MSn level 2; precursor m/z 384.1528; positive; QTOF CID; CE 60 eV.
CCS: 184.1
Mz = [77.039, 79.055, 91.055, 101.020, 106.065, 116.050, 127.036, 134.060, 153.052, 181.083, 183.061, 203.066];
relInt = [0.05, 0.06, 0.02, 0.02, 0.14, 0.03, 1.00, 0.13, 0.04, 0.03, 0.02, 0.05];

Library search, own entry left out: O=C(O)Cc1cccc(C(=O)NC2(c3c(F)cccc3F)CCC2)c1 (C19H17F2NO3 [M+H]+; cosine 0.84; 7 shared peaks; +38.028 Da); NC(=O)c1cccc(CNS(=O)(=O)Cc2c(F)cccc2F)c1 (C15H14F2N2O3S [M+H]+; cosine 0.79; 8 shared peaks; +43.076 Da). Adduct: [M+H]+. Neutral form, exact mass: 383.1445. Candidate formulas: C23H23ClFNO (+0.8 ppm), C13H26FN5O3S2 (-1.5 ppm), C21H19F2N3O2 (+2.6 ppm), C15H21F4N3O4 (-3.4 ppm), C13H23F2N5O4S (+4.3 ppm); 102 CHNOPSFCl formulas within 10 ppm. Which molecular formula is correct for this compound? C21H19F2N3O2. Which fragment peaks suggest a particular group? 91.055 = benzyl/tropylium. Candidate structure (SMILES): c1(F)cc(F)cc(C2(c3nc(Cc4cccc(C(N)=O)c4)no3)CCCC2)c1.
